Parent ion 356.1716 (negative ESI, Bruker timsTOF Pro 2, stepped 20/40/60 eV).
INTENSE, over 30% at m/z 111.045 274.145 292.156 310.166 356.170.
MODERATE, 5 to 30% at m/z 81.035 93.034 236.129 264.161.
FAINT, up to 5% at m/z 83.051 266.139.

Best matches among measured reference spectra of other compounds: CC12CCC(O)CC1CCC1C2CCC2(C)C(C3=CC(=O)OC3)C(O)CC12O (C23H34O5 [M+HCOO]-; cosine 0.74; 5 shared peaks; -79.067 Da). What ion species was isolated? [M+HCOO]-. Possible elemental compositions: C16H25NO5 (+0.4 ppm), C11H26ClN5O3 (+3.1 ppm), C17H21N5O (-3.9 ppm), C17H26FNOS (+4.8 ppm); 20 CHNOPSFCl formulas within 10 ppm. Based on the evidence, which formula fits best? C16H25NO5. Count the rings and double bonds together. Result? 5. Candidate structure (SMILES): O=C(NC1CCOC2(CCCC2)C1)C1=CC(O)C(O)C(O)C1.
